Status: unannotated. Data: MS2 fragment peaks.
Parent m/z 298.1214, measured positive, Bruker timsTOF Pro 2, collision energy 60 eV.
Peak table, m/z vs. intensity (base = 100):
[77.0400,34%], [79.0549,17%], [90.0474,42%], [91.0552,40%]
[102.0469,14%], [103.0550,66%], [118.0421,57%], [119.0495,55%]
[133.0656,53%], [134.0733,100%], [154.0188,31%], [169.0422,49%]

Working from [M+H]+: M = 298.1214 - 1.0073 = 297.1141 Da.
Mass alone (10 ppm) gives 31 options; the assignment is C15H20ClNO3, error +3.2 ppm, RDBE 6.
Fragments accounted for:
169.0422 C9H10ClO+, loss of C6H11NO2
133.0656 C9H9O+, loss of C6H12ClNO2
119.0495 C8H7O+, loss of C7H14ClNO2
103.0550 C8H7+, loss of C7H14ClNO3
91.0552 C7H7+, loss of C8H14ClNO3; benzyl/tropylium
90.0474 C7H6+, loss of C8H15ClNO3
77.0400 C6H5+, loss of C9H16ClNO3; phenyl
These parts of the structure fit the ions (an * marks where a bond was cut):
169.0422 *CCc1ccc(OC)cc1Cl
133.0656 *CCc1ccc(OC)cc1*
119.0495 *Cc1ccc(OC)cc1*
ID: C(=O)(NCCc1ccc(OC)cc1Cl)C1CCCOC1  FORMULA: C15H20ClNO3
